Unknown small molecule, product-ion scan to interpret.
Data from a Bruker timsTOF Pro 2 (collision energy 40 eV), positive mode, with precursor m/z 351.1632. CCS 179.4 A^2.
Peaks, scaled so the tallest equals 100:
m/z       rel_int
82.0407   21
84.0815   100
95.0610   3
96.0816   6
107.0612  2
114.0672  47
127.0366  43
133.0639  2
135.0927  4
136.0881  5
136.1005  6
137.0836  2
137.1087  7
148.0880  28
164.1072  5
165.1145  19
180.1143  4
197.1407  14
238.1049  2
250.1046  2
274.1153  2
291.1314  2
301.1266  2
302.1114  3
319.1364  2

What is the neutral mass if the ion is [M+H]+? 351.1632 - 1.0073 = 350.1559 Da.
Of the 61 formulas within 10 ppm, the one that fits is C17H20F2N4O2 (+1.4 ppm, RDBE 9).
Taking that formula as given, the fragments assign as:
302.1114 C16H14F2N3O+, loss of CH7NO
127.0366 C7H5F2+, loss of C10H16N4O2
114.0672 C4H8N3O+, loss of C13H13F2NO
96.0816 C6H10N+, loss of C11H11F2N3O2
84.0815 C5H10N+, loss of C12H11F2N3O2; tetrahydropyridinium (piperidine type)
Substructure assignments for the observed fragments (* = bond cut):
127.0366 *Cc1ccc(F)cc1F
114.0672 *c1nc(COC)n[nH]1
84.0815 *C1CCCCN1*
Conclusion: 2-(2,4-difluorophenyl)-1-{2-[3-(methoxymethyl)-1H-1,2,4-triazol-5-yl]piperidin-1-yl}ethan-1-one, C17H20F2N4O2, COCc1n[nH]c(C2CCCCN2C(=O)Cc2ccc(F)cc2F)n1.
